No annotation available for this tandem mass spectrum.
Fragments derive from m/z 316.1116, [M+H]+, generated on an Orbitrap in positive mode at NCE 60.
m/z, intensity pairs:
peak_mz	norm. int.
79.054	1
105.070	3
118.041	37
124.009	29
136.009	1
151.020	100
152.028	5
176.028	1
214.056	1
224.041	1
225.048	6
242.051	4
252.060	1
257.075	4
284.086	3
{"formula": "C16H17N3O2S", "groups": "methoxy; benzene ring; thiophene; pyrimidine", "smiles": "COc1ccccc1C(CNc1ncnc2ccsc12)OC"}
